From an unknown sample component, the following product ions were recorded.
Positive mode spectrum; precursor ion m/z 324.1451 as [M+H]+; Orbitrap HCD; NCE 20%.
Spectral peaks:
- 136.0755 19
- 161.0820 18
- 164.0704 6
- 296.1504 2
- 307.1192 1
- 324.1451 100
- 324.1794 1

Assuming [M+H]+, what neutral mass results? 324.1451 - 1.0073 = 323.1378 Da.
We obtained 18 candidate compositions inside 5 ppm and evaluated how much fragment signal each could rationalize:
C17H17N5O2 -1.2 ppm, 100%
C12H18ClN9 +1.4 ppm, 97%
C14H18FN5O3 -4.8 ppm, 100%
Tie-break: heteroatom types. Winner C17H17N5O2 (-1.2 ppm, RDBE 12); runner-up C14H18FN5O3 needs more element kinds.
Interpreting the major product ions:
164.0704 C9H10NO2+, loss of C8H8N4
161.0820 C8H9N4+, loss of C9H9NO2
136.0755 C8H10NO+, loss of C9H8N4O
Product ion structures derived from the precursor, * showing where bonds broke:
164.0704 *C(=O)Nc1ccc(OC)cc1C
161.0820 *c1ccc2nnc(C3CC3)n2n1
136.0755 *Nc1ccc(OC)cc1C
The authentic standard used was 3-cyclopropyl-N-(4-methoxy-2-methylphenyl)-[1,2,4]triazolo[4,3-b]pyridazine-6-carboxamide, C17H17N5O2, SMILES COc1ccc(NC(=O)c2ccc3nnc(C4CC4)n3n2)c(C)c1.
